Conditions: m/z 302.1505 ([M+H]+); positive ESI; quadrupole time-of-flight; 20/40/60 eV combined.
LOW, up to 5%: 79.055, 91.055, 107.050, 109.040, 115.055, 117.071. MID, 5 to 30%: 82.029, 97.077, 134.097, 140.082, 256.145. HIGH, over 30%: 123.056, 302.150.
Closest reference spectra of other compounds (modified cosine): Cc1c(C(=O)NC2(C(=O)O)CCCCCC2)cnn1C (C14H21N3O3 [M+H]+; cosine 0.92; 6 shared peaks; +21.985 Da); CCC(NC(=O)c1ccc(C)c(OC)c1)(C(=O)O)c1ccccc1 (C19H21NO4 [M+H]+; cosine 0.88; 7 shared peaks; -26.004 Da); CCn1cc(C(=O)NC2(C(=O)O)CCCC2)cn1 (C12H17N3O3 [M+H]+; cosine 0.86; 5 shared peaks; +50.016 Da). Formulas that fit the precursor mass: C9H19N9OS (-0.3 ppm), C10H25Cl2N5O (-1.3 ppm), C16H19N3O3 (+1.9 ppm), C13H26ClF2NS (-3.4 ppm), C11H25F2N3S2 (-8.5 ppm); 30 CHNOPSFCl formulas within 10 ppm. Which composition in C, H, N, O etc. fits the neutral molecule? C16H19N3O3. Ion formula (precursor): C16H20N3O3+. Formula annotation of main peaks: 140.082 C6H10N3O+, 123.056 C6H7N2O+, 82.029 C4H4NO+. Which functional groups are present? carboxylic acid; amide; benzene ring; pyrazole. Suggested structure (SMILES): CCC(NC(=O)c1cn(C)nc1C)(C(=O)O)c1ccccc1.
